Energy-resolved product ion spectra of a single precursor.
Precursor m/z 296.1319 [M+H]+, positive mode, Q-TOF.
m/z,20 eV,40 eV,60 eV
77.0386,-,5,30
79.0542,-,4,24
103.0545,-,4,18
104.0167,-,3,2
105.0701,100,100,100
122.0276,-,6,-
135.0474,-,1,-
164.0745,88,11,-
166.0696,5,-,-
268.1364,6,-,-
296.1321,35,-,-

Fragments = 164.0745 C6H14NO2S+, 105.0701 C8H9+, 103.0545 C8H7+, 79.0542 C6H7+, 77.0386 C6H5+
Formula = C15H21NO3S
Smiles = Cc1cccc(CC(=O)N2CCC(C)S(=O)(=O)CC2)c1
Name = 7-methyl-4-[2-(3-methylphenyl)acetyl]-1lambda6,4-thiazepane-1,1-dione
